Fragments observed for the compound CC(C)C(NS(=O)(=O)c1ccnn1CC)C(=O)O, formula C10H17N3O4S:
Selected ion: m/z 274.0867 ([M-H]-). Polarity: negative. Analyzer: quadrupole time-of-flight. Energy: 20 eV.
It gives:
m/e	norm. int.	Annotation
67.030	0.03	C3H3N2-
95.061	0.11	C5H7N2-
146.003	0.02	C3H4N3O2S-
159.024	0.88	C5H7N2O2S-
174.034	1.00	C5H8N3O2S-
274.087	0.81	C10H16N3O4S-
CCS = 155.8
